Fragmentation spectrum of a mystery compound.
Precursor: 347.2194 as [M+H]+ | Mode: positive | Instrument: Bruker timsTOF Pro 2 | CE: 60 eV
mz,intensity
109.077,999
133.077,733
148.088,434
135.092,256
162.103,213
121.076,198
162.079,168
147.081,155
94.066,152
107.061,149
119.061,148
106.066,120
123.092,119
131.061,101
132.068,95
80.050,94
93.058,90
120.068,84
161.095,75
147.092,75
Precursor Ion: C17H27N6O2+
Fragments: 162.103 C9H12N3+, 148.088 C8H10N3+, 135.092 C8H11N2+, 133.077 C8H9N2+, 121.076 C7H9N2+, 109.077 C6H9N2+, 107.061 C6H7N2+, 94.066 C6H8N+
Formula: C17H26N6O2
Smiles: Cc1c(C2C(NCc3noc(C(C)(C)C)n3)CC(=O)N2C)cnn1C
